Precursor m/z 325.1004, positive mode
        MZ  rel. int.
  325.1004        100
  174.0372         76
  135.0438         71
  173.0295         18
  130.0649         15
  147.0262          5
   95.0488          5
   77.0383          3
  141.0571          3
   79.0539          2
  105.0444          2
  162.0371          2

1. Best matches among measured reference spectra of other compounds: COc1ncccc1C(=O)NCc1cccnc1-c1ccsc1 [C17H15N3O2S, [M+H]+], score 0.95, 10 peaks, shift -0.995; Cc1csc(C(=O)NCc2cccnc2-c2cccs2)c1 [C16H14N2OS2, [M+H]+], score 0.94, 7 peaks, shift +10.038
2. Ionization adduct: [M+H]+
3. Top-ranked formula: C18H16N2O2S
4. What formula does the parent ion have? C18H17N2O2S+
5. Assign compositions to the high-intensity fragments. 174.0372 C10H8NS+, 173.0295 C10H7NS+, 135.0438 C8H7O2+, 95.0488 C6H7O+
6. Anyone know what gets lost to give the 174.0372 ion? C8H9NO2
7. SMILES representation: COc1ccccc1C(=O)NCc1cccnc1-c1cccs1
8. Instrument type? Orbitrap ID-X
9. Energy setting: NCE 20/45/60 merged
